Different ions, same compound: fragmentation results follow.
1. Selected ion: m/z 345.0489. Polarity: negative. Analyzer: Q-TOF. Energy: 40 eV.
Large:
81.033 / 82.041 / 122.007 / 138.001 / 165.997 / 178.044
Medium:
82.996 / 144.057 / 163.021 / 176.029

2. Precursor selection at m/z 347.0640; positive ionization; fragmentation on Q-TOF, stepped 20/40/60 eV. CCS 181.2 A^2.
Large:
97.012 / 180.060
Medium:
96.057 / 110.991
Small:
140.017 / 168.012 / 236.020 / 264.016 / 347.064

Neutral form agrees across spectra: 346.0562 from 345.0489 as [M-H]-; 346.0567 from 347.0640 as [M+H]+.
{"formula": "C15H14N4O2S2", "fragments": "from the [M-H]- precursor, 178.044 C8H8N3S-, 165.997 C7H4NO2S-, 138.001 C6H4NOS-, 122.007 C6H4NS-, 82.041 C3H4N3-", "smiles": "O=C(CNC(=O)c1ccsc1)Nc1ccnn1Cc1ccsc1"}
